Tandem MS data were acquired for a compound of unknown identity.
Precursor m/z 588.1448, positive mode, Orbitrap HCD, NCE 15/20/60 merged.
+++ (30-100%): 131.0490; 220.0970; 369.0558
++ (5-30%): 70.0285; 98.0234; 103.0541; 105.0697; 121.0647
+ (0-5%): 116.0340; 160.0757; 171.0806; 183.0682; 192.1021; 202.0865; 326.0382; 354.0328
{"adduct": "[M+H]+", "formula": "C32H27Cl2N3O4", "smiles": "C(=O)(NCCC(=O)O)c1ccc(C(C)n2nc(-c3cc(Cl)cc(Cl)c3)cc2-c2ccc3cc(OC)ccc3c2)cc1"}
